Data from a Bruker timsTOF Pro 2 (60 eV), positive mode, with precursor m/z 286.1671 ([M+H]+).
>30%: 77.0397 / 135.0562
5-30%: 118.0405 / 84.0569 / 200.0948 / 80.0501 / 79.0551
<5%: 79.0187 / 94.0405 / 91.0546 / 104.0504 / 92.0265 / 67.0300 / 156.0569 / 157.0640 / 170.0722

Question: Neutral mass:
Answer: 285.1590
Question: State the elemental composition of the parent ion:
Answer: C15H20N5O+
Question: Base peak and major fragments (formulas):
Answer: 135.0562 C7H7N2O+, 118.0405 C6H4N3+, 84.0569 C3H6N3+
Question: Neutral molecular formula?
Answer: C15H19N5O
Question: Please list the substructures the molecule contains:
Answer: amide, pyrazole
Question: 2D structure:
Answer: C1CCC(n2nccc2NC(=O)c2cc(C3CC3)[nH]n2)C1
